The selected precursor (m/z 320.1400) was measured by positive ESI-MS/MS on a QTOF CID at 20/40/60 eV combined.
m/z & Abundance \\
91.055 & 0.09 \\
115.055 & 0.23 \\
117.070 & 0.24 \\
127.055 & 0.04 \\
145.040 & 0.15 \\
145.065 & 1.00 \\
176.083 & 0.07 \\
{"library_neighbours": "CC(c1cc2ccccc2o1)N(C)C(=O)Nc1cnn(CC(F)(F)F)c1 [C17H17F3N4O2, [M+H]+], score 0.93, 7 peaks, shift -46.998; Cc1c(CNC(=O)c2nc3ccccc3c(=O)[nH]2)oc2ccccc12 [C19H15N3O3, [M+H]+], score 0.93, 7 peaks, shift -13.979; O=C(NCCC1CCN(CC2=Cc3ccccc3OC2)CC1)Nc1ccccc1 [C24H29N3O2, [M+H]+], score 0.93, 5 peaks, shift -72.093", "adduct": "[M+H]+", "candidate_formulas": "C19H17N3O2 (+2.0 ppm), C8H20ClF2N7O2 (-2.5 ppm), C17H22NO3P (-3.2 ppm), C12H14FN9O (+6.9 ppm), C8H19F2N5O6 (+7.5 ppm); 42 CHNOPSFCl formulas within 10 ppm", "formula": "C19H17N3O2", "fragments": "145.065 C10H9O+, 145.040 C8H5N2O+, 117.070 C9H9+, 115.055 C9H7+, 91.055 C7H7+", "smiles": "n1[nH]c2ccccc2c1C(=O)N(C)C(C)c1cc2ccccc2o1"}
